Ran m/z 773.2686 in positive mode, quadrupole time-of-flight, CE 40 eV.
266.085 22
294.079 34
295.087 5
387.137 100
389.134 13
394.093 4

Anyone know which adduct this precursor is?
[2M+H]+
What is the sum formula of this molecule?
C20H22N2O4S
Translate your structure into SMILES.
C1CCN(C(=O)c2ccc(S(C)(=O)=O)cc2)CC1C(=O)Nc1ccccc1
